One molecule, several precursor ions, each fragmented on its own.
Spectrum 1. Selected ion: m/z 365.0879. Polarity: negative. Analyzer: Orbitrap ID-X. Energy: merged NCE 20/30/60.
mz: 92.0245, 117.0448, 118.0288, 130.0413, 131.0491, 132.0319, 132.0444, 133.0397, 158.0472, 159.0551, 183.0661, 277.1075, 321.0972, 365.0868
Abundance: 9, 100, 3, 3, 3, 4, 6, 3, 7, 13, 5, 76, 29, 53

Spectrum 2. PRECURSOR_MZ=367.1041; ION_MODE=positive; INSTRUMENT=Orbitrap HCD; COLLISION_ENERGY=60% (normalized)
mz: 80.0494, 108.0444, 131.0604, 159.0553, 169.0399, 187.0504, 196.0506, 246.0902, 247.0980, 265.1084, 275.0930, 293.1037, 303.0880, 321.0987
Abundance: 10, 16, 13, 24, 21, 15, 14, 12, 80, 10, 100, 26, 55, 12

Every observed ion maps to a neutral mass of 366.0952 from 365.0879 as [M-H]-, 366.0968 from 367.1041 as [M+H]+.
FORMULA	C18H14N4O5
FRAGMENTS	from the [M-H]- precursor, 321.0972 C17H13N4O3-, 277.1075 C16H13N4O-, 118.0288 C7H4NO-, 92.0245 C4H2N3-
SMILES	O=C(O)c1cccc(Nc2nccc(Nc3ccc(O)c(C(=O)O)c3)n2)c1
